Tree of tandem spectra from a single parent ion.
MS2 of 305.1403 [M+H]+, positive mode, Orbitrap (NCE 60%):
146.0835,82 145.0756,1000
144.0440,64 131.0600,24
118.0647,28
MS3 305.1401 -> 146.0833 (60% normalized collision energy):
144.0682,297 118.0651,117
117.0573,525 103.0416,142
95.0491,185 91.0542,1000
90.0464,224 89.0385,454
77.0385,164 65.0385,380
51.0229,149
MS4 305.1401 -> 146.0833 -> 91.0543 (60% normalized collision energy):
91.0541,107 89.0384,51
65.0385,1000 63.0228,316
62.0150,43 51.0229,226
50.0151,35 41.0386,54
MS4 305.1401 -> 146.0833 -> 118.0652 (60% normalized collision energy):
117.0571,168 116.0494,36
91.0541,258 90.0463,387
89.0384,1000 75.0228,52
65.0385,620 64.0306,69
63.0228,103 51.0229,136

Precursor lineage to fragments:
C18H17N4O+ -(C9H7N2O)-> C9H10N2+ -(CH2N)-> C8H8N+
Which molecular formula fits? C18H16N4O. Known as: N-[(1-METHYL-1H-1,3-BENZODIAZOL-5-YL)METHYL]-1H-INDOLE-6-CARBOXAMIDE. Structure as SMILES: Cn1cnc2cc(CNC(=O)c3ccc4cc[nH]c4c3)ccc21.
